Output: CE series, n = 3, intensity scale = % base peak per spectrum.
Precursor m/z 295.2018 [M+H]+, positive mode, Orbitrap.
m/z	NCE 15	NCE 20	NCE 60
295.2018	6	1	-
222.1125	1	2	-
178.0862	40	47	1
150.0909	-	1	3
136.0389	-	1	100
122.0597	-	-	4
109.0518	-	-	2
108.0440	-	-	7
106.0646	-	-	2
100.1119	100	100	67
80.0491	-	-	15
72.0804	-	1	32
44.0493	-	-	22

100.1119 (C6H14N+) rules the low-energy spectrum, and 136.0389 (C7H6NO2+) rules the high-energy one.
Key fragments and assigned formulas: 178.0862 C10H12NO2+, 136.0389 C7H6NO2+, 100.1119 C6H14N+, 80.0491 C5H6N+, 72.0804 C4H10N+, 44.0493 C2H6N+
Formula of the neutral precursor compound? C16H26N2O3
What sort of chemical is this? Benzoic acids and derivatives
SMILES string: c1c(N)ccc(C(=O)OCCN(CC)CC)c1OCCC
Library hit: Propoxycaine
